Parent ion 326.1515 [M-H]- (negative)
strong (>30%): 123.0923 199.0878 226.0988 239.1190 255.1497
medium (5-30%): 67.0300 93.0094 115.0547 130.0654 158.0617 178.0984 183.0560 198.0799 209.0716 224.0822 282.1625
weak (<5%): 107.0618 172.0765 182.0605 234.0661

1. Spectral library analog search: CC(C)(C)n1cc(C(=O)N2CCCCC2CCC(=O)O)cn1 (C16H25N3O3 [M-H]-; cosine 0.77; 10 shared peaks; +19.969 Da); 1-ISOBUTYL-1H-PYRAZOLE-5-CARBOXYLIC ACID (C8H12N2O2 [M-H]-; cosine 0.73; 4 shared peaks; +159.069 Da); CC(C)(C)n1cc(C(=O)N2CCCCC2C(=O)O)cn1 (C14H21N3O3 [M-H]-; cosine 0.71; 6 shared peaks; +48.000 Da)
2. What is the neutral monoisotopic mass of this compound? 327.1583
3. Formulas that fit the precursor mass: C18H21N3O3 (+1.5 ppm), C15H22FN3O4 (-2.0 ppm), C12H22N7O2P (+4.6 ppm), C11H18FN9O2 (+6.2 ppm); 36 CHNOPSFCl formulas within 10 ppm
4. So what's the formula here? C18H21N3O3
5. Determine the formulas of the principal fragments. 282.1625 C17H20N3O-, 255.1497 C16H19N2O-, 239.1190 C15H15N2O-, 226.0988 C13H12N3O-, 123.0923 C7H11N2-
6. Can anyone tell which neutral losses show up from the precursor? CO2 (carbon dioxide) to 282.1625
7. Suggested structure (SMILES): CC(C)(C)n1cc(C(=O)N2Cc3ccccc3CC2C(=O)O)cn1
8. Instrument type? Bruker timsTOF Pro 2
9. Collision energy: 40 eV
10. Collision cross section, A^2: 185.4
